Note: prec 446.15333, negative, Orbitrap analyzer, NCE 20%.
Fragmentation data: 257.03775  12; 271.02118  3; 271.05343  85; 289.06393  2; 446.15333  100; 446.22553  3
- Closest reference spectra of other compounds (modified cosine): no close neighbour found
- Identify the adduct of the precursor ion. [M-H]-
- Neutral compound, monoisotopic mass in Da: 447.1617
- Possible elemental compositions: C18H19F6N7 (0.0 ppm), C11H27F5N7O2PS (+0.3 ppm), C19H36Cl2FNOS2 (+1.5 ppm), C25H25N3O3S (-2.4 ppm), C22H26ClF4NO2 (+4.0 ppm); 109 CHNOPSFCl formulas within 5 ppm
- From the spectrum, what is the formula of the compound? C25H25N3O3S
- Which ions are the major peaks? 271.05343 C14H11N2O2S-; 257.03775 C13H9N2O2S-
- Top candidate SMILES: c1cc(OC)ccc1-c1csc2ncn(CC(=O)Nc3c(CC)cccc3CC)c(=O)c12
- Which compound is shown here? N-(2,6-diethylphenyl)-2-(5-(4-methoxyphenyl)-4-oxothieno[2,3-d]pyrimidin-3(4H)-yl)acetamide
